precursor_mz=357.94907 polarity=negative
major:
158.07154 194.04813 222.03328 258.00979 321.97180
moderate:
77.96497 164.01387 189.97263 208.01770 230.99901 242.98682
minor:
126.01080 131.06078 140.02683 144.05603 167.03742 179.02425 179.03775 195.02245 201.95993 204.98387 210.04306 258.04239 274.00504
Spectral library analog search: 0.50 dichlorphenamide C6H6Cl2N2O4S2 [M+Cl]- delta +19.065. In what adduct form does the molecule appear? [M-H]-. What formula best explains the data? C9H11Cl2N3O4S2. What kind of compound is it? Benzothiadiazines. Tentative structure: CN1C(CCl)Nc2cc(Cl)c(S(N)(=O)=O)cc2S1(=O)=O. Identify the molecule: methyclothiazide. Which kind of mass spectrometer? Orbitrap ID-X. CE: NCE 30.
